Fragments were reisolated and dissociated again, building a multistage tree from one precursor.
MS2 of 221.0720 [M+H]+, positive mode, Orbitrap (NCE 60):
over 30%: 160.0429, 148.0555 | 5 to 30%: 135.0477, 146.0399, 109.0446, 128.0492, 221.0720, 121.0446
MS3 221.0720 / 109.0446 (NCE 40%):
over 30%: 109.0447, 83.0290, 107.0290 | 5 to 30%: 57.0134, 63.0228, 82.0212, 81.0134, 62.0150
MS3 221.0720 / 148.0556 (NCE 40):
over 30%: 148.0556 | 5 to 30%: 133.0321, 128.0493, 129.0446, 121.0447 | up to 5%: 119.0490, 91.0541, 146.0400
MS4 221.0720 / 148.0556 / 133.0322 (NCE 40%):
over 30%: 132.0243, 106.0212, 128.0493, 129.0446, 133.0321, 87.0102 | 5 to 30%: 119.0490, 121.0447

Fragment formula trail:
C11H10FN2O2+, minus C4H4N2O2 gives C7H6F+
FORMULA: C11H9FN2O2
SMILES: Cc1cc(F)ccc1-n1ccc(C(=O)O)n1
